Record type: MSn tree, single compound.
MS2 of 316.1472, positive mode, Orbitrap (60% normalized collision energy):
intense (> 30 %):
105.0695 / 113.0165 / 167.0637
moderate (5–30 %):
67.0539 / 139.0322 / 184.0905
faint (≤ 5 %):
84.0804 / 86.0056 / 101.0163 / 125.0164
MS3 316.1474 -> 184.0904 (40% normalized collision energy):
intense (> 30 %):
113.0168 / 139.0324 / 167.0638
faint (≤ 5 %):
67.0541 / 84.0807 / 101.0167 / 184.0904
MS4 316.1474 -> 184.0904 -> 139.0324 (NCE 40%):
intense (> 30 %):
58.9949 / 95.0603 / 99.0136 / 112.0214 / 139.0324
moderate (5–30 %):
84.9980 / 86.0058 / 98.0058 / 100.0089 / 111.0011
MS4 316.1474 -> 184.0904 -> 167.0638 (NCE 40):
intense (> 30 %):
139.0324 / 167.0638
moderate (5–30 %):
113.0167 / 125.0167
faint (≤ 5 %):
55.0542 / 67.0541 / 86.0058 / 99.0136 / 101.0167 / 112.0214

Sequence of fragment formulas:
C17H22N3OS+ -(C9H8O)-> C8H14N3S+ -(C2H7N)-> C6H7N2S+
C17H22N3OS+ -(C9H8O)-> C8H14N3S+ -(H3N)-> C8H11N2S+
{"adduct": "[M+H]+", "formula": "C17H21N3OS", "smiles": "Cc1cccc(CC(=O)NCC2CCCN2c2nccs2)c1"}
